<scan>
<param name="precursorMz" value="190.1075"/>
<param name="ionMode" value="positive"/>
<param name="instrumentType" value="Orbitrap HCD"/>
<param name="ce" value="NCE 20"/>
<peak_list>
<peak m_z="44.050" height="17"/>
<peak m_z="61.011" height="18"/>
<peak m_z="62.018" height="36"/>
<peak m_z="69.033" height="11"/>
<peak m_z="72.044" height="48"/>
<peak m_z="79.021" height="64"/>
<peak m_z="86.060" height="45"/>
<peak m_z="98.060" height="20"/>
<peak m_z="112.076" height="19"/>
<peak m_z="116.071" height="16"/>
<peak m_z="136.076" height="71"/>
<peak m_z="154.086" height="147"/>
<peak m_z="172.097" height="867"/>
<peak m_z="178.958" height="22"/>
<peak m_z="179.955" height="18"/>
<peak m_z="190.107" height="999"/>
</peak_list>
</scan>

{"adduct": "[M+H]+", "formula": "C8H15NO4", "name": "castanospermine", "smiles": "OC1CN2CCC(O)C2C(O)C1O"}
